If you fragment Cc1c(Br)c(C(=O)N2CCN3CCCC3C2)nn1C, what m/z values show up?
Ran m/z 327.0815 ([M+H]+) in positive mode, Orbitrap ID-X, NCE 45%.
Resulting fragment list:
abundant, 30-100% | 200.966 [C6H6BrN2O+]
less abundant, 5-30% | 284.039 [C11H15BrN3O+],244.008 [C8H11BrN3O+],199.982 [C6H7BrN3+],125.107 [C7H13N2+]
low abundance, 0-5% | 327.081 [C13H20BrN4O+],124.099 [C7H12N2+],110.096 [C7H12N+],84.081 [C5H10N+]
